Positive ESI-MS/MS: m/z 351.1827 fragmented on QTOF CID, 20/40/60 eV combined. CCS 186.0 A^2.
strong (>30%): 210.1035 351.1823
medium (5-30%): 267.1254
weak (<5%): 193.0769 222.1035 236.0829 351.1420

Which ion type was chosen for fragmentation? [M+H]+
Q: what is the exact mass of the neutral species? 350.1743
What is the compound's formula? C20H22N4O2
What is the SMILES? CC(C)(C)C(=O)NCC(=O)Nc1cccc(-c2nc3ccccc3[nH]2)c1
